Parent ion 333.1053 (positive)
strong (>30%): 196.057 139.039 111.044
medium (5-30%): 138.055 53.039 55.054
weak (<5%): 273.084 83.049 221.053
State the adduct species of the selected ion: [M+H]+. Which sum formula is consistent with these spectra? C17H14F2N2O3. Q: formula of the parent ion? C17H15F2N2O3+. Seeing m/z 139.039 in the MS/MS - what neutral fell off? C10H8F2N2. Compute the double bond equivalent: 11. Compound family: Organoheterocyclic compounds > Quinolines and derivatives > Haloquinolines. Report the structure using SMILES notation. COCc1ccc(C(=O)Nc2cc(C)nc3c(F)cc(F)cc23)o1. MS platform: Orbitrap ID-X. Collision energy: 45% (normalized).
